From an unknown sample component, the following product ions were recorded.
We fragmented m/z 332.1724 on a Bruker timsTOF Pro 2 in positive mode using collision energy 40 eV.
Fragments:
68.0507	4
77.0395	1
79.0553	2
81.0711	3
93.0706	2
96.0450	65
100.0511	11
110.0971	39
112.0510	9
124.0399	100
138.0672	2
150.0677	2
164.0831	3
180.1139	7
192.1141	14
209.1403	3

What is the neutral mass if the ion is [M+H]+? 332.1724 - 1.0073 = 331.1651 Da.
Of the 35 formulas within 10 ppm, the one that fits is C16H21N5O3 (+2.1 ppm, RDBE 9).
Going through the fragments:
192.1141 C10H14N3O+, loss of C6H8N2O2
124.0399 C6H6NO2+, loss of C10H16N4O
110.0971 C7H12N+, loss of C9H10N4O3
100.0511 C3H6N3O+, loss of C13H16N2O2
96.0450 C5H6NO+, loss of C11H16N4O2
Structure: Cn1c(C2C(C3CC3)CCN2C(=O)CCc2ccon2)n[nH]c1=O (C16H21N5O3).
